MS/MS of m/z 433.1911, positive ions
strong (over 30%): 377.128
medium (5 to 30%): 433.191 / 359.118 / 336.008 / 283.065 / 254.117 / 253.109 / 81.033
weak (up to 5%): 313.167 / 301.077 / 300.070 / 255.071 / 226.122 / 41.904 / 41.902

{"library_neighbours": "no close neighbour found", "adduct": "[M+H]+", "candidate_formulas": "C23H29ClF4O (-1.1 ppm), C21H28N4O4S (+1.6 ppm), C24H27F3N2S (-2.0 ppm), C13H24F4N8O4 (-4.3 ppm); 86 CHNOPSFCl formulas within 5 ppm", "formula": "C21H28N4O4S", "fragments": "377.128 C17H21N4O4S+, 359.118 C17H19N4O3S+, 283.065 C14H11N4OS+, 253.109 C14H13N4O+", "smiles": "COCCOc1cc2nccc(Nc3n[nH]c(C)c3C)c2cc1S(=O)(=O)C(C)(C)C", "name": "RIP2 kinase inhibitor 2", "instrument": "Orbitrap ID-X", "collision_energy": "30% (normalized)"}
